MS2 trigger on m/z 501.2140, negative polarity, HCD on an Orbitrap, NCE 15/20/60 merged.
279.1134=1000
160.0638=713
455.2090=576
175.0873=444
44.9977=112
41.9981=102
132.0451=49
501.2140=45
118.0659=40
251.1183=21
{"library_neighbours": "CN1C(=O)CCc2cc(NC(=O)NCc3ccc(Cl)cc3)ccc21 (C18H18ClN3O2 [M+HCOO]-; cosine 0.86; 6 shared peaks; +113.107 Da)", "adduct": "[M+HCOO]-", "formula": "C27H28N4O3", "fragments": "455.2090 C27H27N4O3-; 279.1134 C17H15N2O2-; 175.0873 C10H11N2O-; 160.0638 C9H8N2O-; 41.9981 CNO-", "smiles": "Cc1ccc(CNC(=O)c2cccc(CNC(=O)Nc3ccc4c(c3)CCC(=O)N4C)c2)cc1"}
